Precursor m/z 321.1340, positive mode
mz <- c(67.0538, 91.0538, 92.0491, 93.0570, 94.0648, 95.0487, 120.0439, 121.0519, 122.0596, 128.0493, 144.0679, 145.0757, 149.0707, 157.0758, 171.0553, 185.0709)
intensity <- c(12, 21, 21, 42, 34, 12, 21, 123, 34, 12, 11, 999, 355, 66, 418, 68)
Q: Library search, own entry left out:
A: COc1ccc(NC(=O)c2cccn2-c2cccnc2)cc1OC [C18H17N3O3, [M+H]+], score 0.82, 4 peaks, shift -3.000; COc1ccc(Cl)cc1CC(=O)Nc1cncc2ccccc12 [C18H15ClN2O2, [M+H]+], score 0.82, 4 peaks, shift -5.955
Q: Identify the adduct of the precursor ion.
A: [M+H]+
Q: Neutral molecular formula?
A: C18H16N4O2
Q: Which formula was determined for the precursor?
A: C18H17N4O2+
Q: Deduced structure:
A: O=C(Cn1nc(C2CC2)ccc1=O)Nc1cccc2ncccc12
Q: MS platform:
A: Orbitrap ID-X
Q: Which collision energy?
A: NCE 60
